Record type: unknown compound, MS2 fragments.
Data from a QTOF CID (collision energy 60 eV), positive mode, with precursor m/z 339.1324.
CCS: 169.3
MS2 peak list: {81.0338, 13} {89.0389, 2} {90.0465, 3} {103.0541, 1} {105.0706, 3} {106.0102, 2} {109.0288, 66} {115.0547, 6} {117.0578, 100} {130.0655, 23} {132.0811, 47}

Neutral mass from [M+H]+: 339.1324 - 1.0073 = 338.1251 Da.
Mass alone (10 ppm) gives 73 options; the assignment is C17H17F3N2O2, error +2.7 ppm, RDBE 9.
Annotated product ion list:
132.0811 C9H10N+, loss of C8H8F3NO2
130.0655 C9H8N+, loss of C8H10F3NO2
117.0578 C8H7N+, loss of C9H11F3NO2
115.0547 C9H7+, loss of C8H11F3N2O2
109.0288 C6H5O2+, loss of C11H13F3N2
90.0465 C7H6+, loss of C10H12F3N2O2
81.0338 C5H5O+, loss of C12H13F3N2O
Output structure Cc1cc(C(=O)N(CC(F)(F)F)C2CCCc3cccnc32)co1, formula C17H17F3N2O2.
